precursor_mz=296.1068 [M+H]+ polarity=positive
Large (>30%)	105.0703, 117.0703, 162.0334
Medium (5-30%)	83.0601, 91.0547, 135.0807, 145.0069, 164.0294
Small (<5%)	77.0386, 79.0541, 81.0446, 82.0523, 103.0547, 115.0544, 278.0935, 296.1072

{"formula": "C13H17N3O3S", "fragments": "162.0334 C4H8N3O2S+; 135.0807 C9H11O+; 117.0703 C9H9+; 105.0703 C8H9+; 83.0601 C4H7N2+", "diagnostic_ions": "91.0547 = benzyl/tropylium; 77.0386 = phenyl", "smiles": "Cn1cnc(S(=O)(=O)NCc2ccc(CCO)cc2)c1", "instrument": "Bruker timsTOF Pro 2", "collision_energy": "40 eV", "ccs": "157.9"}
